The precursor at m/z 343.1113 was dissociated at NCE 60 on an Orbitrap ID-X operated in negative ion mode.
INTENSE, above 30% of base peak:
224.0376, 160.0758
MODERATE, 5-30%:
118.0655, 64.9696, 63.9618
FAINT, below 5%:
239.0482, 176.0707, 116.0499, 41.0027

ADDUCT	[M-H]-
NEUTRAL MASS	344.1195
CANDIDATE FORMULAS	C17H22ClFO4 (-1.4 ppm), C18H20N2O3S (-2.6 ppm), C11H25N2O6PS (+4.3 ppm); 43 CHNOPSFCl formulas within 5 ppm
FORMULA	C18H20N2O3S
PRECURSOR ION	C18H19N2O3S-
SMILES	CC(=O)N1CCc2cc(S(=O)(=O)NC(C)c3ccccc3)ccc21
